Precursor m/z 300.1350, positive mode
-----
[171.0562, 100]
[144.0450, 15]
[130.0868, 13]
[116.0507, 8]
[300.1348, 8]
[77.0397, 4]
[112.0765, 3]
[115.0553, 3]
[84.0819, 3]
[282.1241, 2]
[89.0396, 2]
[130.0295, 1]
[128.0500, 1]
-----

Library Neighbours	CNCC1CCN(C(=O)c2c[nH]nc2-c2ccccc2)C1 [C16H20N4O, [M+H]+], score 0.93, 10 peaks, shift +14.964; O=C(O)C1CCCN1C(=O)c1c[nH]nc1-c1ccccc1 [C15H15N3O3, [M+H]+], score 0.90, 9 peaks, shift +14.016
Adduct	[M+H]+
Candidate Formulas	C8H19ClFN7O2 (+1.5 ppm), C16H17N3O3 (+2.4 ppm), C14H14FN7 (-5.8 ppm), C10H18N7O2P (+5.9 ppm), C11H23F2N3S2 (-8.1 ppm); 31 CHNOPSFCl formulas within 10 ppm
Formula	C16H17N3O3
Fragments	171.0562 C10H7N2O+; 130.0868 C6H12NO2+; 77.0397 C6H5+
Smiles	O=C(O)C1CCCN(C(=O)c2c[nH]nc2-c2ccccc2)C1
Instrument	Bruker timsTOF Pro 2
Collision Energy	20/40/60 eV combined
Ccs	166.8
